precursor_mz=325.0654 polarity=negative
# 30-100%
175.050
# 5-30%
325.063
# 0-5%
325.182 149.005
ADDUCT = [M-H]-
FORMULA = C17H14N2O3S
GROUPS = alcohol, benzene ring, furan, thiophene
SMILES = OC(CNc1nc2ccccc2o1)c1ccc(-c2ccco2)s1
INSTRUMENT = Orbitrap ID-X
COLLISION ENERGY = NCE 15%
